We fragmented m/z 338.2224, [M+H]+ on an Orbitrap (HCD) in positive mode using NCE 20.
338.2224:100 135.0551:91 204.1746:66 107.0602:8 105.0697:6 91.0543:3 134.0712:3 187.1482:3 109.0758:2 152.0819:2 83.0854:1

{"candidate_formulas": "C11H25F2N9O (+0.3 ppm), C21H27N3O (-0.9 ppm), C13H29ClFN7 (-1.7 ppm), C16H27F4N3 (+3.0 ppm), C14H24FN9 (+3.7 ppm); 7 CHNOPSFCl formulas within 5 ppm", "formula": "C21H27N3O", "groups": "amide, benzene ring, imidazole", "smiles": "O=C(NCC1(Cc2ccccc2)CCCCC1)C1CC1c1c[nH]cn1"}
